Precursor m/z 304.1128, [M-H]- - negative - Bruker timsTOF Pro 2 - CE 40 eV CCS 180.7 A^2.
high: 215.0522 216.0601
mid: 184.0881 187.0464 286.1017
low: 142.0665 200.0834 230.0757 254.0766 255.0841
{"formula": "C15H19N3O2S", "rdbe": "8", "groups": "alcohol; methoxy; thioether; benzene ring", "smiles": "c1(-c2nc(SCC(O)COC)n[nH]2)ccc2c(c1)CCC2"}
